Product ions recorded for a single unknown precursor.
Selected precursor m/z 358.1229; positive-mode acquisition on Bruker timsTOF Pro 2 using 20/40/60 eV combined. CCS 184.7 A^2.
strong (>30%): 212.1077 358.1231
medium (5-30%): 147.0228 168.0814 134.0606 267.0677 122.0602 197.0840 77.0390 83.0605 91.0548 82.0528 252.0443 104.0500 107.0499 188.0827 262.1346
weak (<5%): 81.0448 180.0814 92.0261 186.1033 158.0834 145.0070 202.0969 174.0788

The [M+H]+ assignment implies a neutral mass of 358.1229 - 1.0073 = 357.1156 Da.
Of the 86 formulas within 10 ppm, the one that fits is C18H19N3O3S (+2.6 ppm, RDBE 11).
Can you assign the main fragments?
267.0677 C11H13N3O3S+, loss of C7H7
212.1077 C14H14NO+, loss of C4H6N2O2S
197.0840 C13H11NO+, loss of C5H9N2O2S
168.0814 C12H10N+, loss of C6H10N2O3S
134.0606 C8H8NO+, loss of C10H12N2O2S
122.0602 C7H8NO+, loss of C11H12N2O2S
77.0390 C6H5+, loss of C12H15N3O3S; phenyl
Fragments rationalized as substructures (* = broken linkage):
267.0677 *N(c1ccc(OC)cc1)S(=O)(=O)c1cnn(C)c1
212.1077 *N(Cc1ccccc1)c1ccc(OC)cc1
197.0840 *Oc1ccc(N(*)Cc2ccccc2)cc1
134.0606 *CN(*)c1ccc(OC)cc1
The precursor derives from N-benzyl-N-(4-methoxyphenyl)-1-methyl-1H-pyrazole-4-sulfonamide (C18H19N3O3S), SMILES COc1ccc(N(Cc2ccccc2)S(=O)(=O)c2cnn(C)c2)cc1.
